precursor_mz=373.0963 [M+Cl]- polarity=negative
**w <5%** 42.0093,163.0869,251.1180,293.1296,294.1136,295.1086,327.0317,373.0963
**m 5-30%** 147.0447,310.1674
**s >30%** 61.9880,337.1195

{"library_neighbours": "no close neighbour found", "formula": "C19H18N2O4", "fragments": "337.1195 C19H17N2O4-; 295.1086 C17H15N2O3-; 147.0447 C9H7O2-", "smiles": "CCC(=O)Nc1ccc(NC(=O)CC2OC(=O)c3ccccc32)cc1", "instrument": "Orbitrap ID-X", "collision_energy": "merged NCE 15/20/60"}
